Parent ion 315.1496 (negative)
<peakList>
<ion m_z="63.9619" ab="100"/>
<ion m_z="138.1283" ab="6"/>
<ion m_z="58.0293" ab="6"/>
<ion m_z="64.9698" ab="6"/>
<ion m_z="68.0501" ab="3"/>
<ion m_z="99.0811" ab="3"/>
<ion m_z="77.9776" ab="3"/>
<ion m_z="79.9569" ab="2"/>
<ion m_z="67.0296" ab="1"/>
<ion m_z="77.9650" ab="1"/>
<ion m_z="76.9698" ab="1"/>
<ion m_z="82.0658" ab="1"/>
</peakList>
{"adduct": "[M-H]-", "formula": "C13H24N4O3S", "groups": "sulfonamide", "smiles": "CCC(CC)C1CC(NS(=O)(=O)c2cn(C)nn2)CCO1", "instrument": "Orbitrap ID-X", "collision_energy": "NCE 60%"}
